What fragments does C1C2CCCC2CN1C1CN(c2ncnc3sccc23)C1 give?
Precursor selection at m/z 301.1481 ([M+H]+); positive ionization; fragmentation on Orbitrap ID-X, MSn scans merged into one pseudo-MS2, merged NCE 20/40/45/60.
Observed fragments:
301.1476 <100> C16H21N4S+
192.0588 <38> C9H10N3S+
190.0432 <27> C9H8N3S+
150.1276 <27> C10H16N+
124.1119 <26> C8H14N+
136.1119 <15> C9H14N+
135.0009 <8> C6H3N2S+
178.0433 <7> C8H8N3S+
81.0696 <7> C6H9+
164.0276 <7> C7H6N3S+
56.0493 <7> C3H6N+
176.0276 <6> C8H6N3S+
95.0853 <5> C7H11+
58.0649 <3> C3H8N+
151.0322 <2>
93.0697 <2> C7H9+
67.0540 <2> C5H7+
